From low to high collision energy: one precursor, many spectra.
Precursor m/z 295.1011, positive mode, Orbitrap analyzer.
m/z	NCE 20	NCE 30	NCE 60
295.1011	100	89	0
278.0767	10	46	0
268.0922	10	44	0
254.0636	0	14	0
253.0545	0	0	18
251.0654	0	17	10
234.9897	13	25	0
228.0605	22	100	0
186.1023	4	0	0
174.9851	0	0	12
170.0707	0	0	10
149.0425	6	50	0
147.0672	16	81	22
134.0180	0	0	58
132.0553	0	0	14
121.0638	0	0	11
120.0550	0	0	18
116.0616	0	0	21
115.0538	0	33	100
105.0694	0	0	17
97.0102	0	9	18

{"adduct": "[M+H-H2O]+", "formula": "C16H16N4OS", "smiles": "C(Nc1ncnc2ncccc12)C(O)(c1cccs1)C1CC1"}
